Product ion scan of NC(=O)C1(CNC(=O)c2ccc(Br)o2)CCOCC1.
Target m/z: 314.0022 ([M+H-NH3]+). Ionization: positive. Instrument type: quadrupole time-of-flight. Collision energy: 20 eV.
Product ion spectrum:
97.0650=100 C6H9O+
286.0077=55 C11H13BrNO3+
255.9967=46 C10H11BrNO2+
314.0016=27 C12H13BrNO4+
176.0711=17 C10H10NO2+
CCS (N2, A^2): 159.4
